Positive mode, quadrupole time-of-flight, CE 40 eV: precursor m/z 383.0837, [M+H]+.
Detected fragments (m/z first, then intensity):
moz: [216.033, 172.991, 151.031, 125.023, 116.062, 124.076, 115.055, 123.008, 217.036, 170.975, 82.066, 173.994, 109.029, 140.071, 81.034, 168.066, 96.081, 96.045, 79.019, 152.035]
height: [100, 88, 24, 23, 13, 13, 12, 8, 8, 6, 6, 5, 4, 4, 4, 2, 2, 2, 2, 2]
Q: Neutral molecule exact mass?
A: 382.0754
Q: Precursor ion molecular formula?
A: C17H20ClN2O4S+
Q: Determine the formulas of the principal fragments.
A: 216.033 C8H10NO4S+, 172.991 C6H5O4S+, 151.031 C9H8Cl+, 124.076 C7H10NO+, 116.062 C9H8+
Q: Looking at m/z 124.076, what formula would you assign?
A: C7H10NO+
Q: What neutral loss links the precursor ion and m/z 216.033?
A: C9H10ClN
Q: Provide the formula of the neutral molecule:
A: C17H19ClN2O4S
Q: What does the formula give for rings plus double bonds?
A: 9
Q: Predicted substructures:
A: amide, sulfonamide, benzene ring, furan, aryl chloride
Q: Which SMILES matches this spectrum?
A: c1(C(=O)NC2CC2c2cccc(Cl)c2)cc(S(=O)(=O)N(C)C)c(C)o1
